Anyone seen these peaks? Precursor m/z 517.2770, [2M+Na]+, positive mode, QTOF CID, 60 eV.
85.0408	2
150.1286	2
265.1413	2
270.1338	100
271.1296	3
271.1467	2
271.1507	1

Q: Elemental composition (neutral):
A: C12H17N5O
Q: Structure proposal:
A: O=c1[nH]nc2ccc(N3CCCCCCC3)nn12
